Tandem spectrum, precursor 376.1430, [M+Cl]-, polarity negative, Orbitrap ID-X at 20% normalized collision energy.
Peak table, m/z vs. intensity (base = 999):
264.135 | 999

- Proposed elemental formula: C19H23N3O3
- Interpreted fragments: 264.135 C13H18N3O3-
- Top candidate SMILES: O=C(NCCNC(=O)N1CCCC1Cc1ccccc1)c1ccco1
